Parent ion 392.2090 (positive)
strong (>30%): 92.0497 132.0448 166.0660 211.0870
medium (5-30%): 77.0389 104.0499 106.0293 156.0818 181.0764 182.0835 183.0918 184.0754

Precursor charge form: [M+H]+
Empirical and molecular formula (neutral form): C22H25N5O2
Which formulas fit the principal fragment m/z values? 211.0870 C13H11N2O+, 132.0448 C8H6NO+, 92.0497 C6H6N+
Best-matching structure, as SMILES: Cn1cc(C2CN(C(=O)c3ccccc3NCc3cccnc3)CC2CO)cn1
Instrument: Bruker timsTOF Pro 2
CE: 60 eV
Collision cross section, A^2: 190.6
